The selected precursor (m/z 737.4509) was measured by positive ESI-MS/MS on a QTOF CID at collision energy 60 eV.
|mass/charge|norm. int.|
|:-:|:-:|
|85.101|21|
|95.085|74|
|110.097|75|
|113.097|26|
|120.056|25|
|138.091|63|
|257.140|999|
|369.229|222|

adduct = [2M+H]+
formula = C21H28N4O2
groups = amide, pyridine, pyrrolidine
smiles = CC(C)C(C)CC(=O)N1CC2CCCC2(c2nc(-c3cccnc3)no2)C1
